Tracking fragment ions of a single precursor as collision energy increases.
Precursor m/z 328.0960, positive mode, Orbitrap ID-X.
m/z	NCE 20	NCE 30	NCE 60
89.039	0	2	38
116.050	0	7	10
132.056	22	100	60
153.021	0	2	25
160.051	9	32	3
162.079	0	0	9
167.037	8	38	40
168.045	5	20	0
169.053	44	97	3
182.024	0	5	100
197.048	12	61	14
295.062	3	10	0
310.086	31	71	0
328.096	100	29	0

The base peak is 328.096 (C16H15ClN5O+) when the collision energy is low and 182.024 (C8H7ClN2O+) when it is high.
{"adduct": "[M+H]+", "formula": "C16H14ClN5O", "smiles": "CN(C)c1c(Cl)cccc1NC(=O)c1nnc2ccccc2n1"}
